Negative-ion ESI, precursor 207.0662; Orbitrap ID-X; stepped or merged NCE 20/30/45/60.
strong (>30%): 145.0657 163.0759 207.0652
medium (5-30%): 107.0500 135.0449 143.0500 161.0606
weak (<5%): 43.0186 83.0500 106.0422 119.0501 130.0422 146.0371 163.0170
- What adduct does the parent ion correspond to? [M-H]-
- Formula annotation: C11H12O4
- Can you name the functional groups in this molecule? carboxylic acid; phenol; alcohol; benzene ring
- Substance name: 1,5-dihydroxy-5,6,7,8-tetrahydronaphthalene-2-carboxylic acid
- Tentative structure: O=C(O)c1ccc2c(c1O)CCCC2O
